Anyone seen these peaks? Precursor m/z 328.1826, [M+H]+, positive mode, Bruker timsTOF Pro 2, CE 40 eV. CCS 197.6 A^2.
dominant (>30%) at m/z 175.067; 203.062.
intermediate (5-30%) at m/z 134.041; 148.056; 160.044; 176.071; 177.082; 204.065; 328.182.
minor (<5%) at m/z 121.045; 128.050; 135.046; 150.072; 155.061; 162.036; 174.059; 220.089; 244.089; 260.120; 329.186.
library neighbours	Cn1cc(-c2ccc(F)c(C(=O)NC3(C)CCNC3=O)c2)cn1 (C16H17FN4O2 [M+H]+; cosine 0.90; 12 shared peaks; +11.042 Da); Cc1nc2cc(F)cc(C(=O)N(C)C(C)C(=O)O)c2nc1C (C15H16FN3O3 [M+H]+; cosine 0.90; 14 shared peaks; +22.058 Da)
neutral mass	327.1747
candidate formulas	C21H26ClN (-0.2 ppm), C19H22FN3O (+1.9 ppm), C12H30N3O3PS (+2.4 ppm), C17H27FNO2P (-3.1 ppm); 29 CHNOPSFCl formulas within 10 ppm
formula	C19H22FN3O
precursor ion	C19H23FN3O+
fragments	203.062 C11H8FN2O+, 175.067 C10H8FN2+, 148.056 C9H7FN+
smiles	Cn1cc(-c2ccc(F)c(C(=O)NC3CC3C3CCCC3)c2)cn1
name	N-(2-cyclopentylcyclopropyl)-2-fluoro-5-(1-methyl-1H-pyrazol-4-yl)benzamide
